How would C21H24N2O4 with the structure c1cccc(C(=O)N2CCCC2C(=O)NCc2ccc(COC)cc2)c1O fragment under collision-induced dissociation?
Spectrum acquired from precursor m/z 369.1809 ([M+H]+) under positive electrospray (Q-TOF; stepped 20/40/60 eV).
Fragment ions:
70.066; 33 [C4H8N+]
91.055; 6 [C7H7+]
93.034; 4 [C6H5O+]
105.071; 7 [C8H9+]
120.081; 4 [C8H10N+]
121.029; 62 [C7H5O2+]
135.081; 27 [C9H11O+]
190.087; 100 [C11H12NO2+]
217.135; 8 [C13H17N2O+]
218.082; 97 [C12H12NO3+]
249.160; 63 [C14H21N2O2+]
337.155; 10 [C20H21N2O3+]
